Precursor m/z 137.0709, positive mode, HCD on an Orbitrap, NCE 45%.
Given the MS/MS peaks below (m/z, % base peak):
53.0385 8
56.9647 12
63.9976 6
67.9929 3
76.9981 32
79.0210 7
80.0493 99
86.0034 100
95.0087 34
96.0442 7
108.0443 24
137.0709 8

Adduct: [M+H]+
Neutral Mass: 136.0637
Precursor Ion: C7H9N2O+
Fragments: 108.0443 C6H6NO+, 80.0493 C5H6N+
Formula: C7H8N2O
Rdbe: 5
Smiles: CNC(=O)c1cccnc1
Name: N-Methylnicotinamide
